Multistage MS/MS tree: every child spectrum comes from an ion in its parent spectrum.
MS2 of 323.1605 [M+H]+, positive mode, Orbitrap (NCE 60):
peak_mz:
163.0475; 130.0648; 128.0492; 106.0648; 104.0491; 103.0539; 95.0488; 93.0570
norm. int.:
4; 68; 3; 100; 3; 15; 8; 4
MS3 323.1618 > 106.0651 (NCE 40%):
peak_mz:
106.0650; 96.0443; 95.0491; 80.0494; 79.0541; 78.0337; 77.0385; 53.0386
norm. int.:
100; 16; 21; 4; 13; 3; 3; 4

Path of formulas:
C17H19N6O+ -(C10H11N5O)-> C7H8N+
formula	C17H18N6O
smiles	c1(CNC(=O)NCCc2ccncc2)cn(-c2ccccc2)nn1
